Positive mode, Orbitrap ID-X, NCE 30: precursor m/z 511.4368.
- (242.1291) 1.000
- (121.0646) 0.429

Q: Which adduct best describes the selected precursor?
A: [M]+
Q: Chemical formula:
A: C32H55N4O+
Q: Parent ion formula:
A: C32H55N4O+
Q: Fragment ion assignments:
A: 242.1291 C14H16N3O+; 121.0646 C8H9O+
Q: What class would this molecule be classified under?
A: Benzenoids > Phenol ethers > Anisoles
Q: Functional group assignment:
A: methoxy; quaternary ammonium; benzene ring; pyrimidine; long alkyl chain
Q: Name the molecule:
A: thonzonium
Q: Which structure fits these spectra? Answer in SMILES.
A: CCCCCCCCCCCCCCCC[N+](C)(C)CCN(Cc1ccc(OC)cc1)c1ncccn1
